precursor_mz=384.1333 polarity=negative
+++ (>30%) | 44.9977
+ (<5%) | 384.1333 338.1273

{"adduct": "[M+HCOO]-", "candidate_formulas": "C16H22ClN3O3 (+0.4 ppm), C15H22N3O4P (+0.9 ppm), C14H18FN5O4 (+2.4 ppm), C8H20F3N5O6 (-4.3 ppm), C10H22F4N3O3P (+4.7 ppm); 24 CHNOPSFCl formulas within 5 ppm", "formula": "C16H22ClN3O3", "fragments": "338.1273 C16H21ClN3O3-", "smiles": "CCC(CO)NC(=O)NC1CCCN(c2ccccc2Cl)C1=O", "instrument": "Orbitrap ID-X", "collision_energy": "NCE 15"}
